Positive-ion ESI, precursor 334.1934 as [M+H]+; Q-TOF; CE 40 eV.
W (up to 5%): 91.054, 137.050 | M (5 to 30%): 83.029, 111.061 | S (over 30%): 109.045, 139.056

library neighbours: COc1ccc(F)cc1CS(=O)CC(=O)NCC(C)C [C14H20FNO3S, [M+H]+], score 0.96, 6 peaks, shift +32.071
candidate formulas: C20H28ClNO (+0.5 ppm), C18H24FN3O2 (+2.6 ppm), C15H25F6N (-9.0 ppm), C23H24FN (-9.5 ppm); 28 CHNOPSFCl formulas within 10 ppm
formula: C18H24FN3O2
precursor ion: C18H25FN3O2+
fragments: 139.056 C8H8FO+, 111.061 C7H8F+, 109.045 C7H6F+
smiles: O(C)c1ccc(F)cc1CN1CCC(c2ccnn2CCO)CC1
